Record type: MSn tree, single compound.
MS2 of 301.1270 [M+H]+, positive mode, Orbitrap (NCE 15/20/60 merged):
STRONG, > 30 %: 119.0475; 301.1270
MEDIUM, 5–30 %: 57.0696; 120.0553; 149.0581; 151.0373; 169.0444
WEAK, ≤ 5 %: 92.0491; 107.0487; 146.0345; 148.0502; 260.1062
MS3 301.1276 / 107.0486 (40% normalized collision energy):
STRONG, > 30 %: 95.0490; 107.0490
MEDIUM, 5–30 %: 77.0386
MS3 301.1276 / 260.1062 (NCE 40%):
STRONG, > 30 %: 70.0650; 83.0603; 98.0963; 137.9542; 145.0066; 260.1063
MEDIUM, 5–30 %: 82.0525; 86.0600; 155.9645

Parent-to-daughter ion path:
C13H16F3N4O+, minus F2H3 gives C13H13FN4O+
formula	C13H15F3N4O
smiles	c1cc(C(=O)NC(C(C)(C)C)C(F)(F)F)c2cn[nH]c2n1
